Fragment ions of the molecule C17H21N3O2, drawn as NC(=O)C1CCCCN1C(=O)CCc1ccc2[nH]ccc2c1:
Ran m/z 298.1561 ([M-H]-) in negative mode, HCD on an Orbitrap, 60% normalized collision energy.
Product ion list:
S, over 30%: 127.087; 41.998. M, 5 to 30%: 41.003; 170.060. W, up to 5%: 116.050; 142.066; 44.014; 129.058; 125.072.
